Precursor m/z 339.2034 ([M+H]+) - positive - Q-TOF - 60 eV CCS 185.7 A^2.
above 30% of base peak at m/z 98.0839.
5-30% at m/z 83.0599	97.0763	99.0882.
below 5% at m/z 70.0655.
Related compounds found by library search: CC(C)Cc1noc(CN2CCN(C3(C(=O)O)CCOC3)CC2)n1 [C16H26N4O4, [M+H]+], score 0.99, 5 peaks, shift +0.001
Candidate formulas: C16H26N4O4 (+2.1 ppm), C16H34O3S2 (+3.5 ppm), C16H29ClF2N2O (+7.3 ppm), C15H29F2N2O2P (+7.8 ppm), C11H24F2N8O2 (-8.6 ppm); 26 CHNOPSFCl formulas within 10 ppm
Elemental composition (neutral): C16H26N4O4
Fragment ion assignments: 98.0839 C5H10N2+; 97.0763 C5H9N2+; 83.0599 C4H7N2+; 70.0655 C4H8N+
Proposed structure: CC(C)(C)c1nc(CN2CCN(C3(C(=O)O)CCOC3)CC2)no1
Chemical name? 3-{4-[(5-tert-butyl-1,2,4-oxadiazol-3-yl)methyl]piperazin-1-yl}oxolane-3-carboxylic acid
